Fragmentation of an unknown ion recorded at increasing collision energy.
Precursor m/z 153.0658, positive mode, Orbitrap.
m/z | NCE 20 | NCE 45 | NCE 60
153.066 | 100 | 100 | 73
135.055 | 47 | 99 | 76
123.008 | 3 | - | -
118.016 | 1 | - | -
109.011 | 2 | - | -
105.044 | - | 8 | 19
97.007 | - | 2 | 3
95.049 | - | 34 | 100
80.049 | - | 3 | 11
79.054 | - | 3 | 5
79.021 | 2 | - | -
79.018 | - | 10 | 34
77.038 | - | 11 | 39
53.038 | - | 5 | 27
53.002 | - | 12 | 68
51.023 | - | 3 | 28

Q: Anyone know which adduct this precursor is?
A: [M+H]+
Q: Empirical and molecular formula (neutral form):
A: C7H8N2O2
Q: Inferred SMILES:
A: c1c(C(=O)O)nn2c1CCC2
Q: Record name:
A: 5,6-dihydro-4H-pyrrolo[1,2-b]pyrazole-2-carboxylic acid
